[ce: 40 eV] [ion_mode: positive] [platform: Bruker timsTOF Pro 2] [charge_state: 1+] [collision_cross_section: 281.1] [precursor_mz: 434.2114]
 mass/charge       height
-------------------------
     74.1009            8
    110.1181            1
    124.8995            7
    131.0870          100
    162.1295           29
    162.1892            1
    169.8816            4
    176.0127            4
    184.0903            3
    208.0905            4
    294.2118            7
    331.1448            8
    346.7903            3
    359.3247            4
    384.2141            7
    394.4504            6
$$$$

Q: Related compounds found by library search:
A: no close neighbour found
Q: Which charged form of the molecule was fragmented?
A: [M+NH4]+
Q: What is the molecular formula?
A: C22H28N2O4S
Q: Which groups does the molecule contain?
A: amide, alcohol, sulfonamide, benzene ring
Q: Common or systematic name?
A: N-{[4-(diethylsulfamoyl)phenyl]methyl}-2-hydroxy-1,2,3,4-tetrahydronaphthalene-2-carboxamide
Q: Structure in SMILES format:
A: c1cc(S(=O)(=O)N(CC)CC)ccc1CNC(=O)C1(O)CCc2ccccc2C1
